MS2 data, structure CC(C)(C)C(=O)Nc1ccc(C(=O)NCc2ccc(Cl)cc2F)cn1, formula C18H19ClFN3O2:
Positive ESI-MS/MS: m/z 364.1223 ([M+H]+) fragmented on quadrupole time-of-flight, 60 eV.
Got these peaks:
#m/z,Rel. Int.,ion
78.0342,12,C5H4N+
93.0453,10,C5H5N2+
94.0529,17,C5H6N2+
106.0291,8,C6H4NO+
120.0565,6,
121.0400,7,C6H5N2O+
123.0562,15,
143.0065,100,C7H5ClF+
280.0647,6,C13H12ClFN3O+
CCS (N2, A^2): 198.2
